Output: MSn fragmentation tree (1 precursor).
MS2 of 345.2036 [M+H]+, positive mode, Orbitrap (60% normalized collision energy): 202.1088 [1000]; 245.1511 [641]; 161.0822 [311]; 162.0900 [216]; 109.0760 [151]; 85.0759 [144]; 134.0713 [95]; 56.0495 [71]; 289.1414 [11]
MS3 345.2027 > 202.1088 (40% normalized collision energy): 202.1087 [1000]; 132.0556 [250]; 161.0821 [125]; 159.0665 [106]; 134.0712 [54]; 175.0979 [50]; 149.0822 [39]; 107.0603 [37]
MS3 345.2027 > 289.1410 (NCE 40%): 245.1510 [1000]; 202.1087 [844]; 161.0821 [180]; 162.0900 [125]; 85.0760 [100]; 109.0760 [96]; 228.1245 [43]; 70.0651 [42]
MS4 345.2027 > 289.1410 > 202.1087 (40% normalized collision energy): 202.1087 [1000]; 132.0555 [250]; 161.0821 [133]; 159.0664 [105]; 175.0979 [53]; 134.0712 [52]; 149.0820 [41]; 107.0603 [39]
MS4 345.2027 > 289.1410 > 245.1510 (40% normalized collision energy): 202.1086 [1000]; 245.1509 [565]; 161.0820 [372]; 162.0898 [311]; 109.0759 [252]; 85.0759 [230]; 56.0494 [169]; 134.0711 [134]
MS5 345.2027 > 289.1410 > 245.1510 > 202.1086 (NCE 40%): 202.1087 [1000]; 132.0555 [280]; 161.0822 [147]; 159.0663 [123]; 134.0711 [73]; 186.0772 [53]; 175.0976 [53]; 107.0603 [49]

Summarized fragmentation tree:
C17H25N6O2+ -(C7H13NO2)-> C10H12N5+
C17H25N6O2+ -(C4H8)-> C13H17N6O2+ -(C3H5NO2)-> C10H12N5+
C17H25N6O2+ -(C4H8)-> C13H17N6O2+ -(CO2)-> C12H17N6+ -(C2H5N)-> C10H12N5+
Neutral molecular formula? C17H24N6O2. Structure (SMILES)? Cn1cc(-c2cncc(N3CCN(C(=O)OC(C)(C)C)CC3)n2)cn1.
